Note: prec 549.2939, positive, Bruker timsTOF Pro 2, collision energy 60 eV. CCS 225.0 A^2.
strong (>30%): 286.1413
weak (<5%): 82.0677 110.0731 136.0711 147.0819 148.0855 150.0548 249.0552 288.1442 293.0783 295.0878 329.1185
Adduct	[2M+Na]+
Formula	C15H21NO3
Smiles	Cc1ccc(CC(=O)NC2CCCCC2O)cc1O
Name	2-(3-hydroxy-4-methylphenyl)-N-[(1R,2R)-2-hydroxycyclohexyl]acetamide
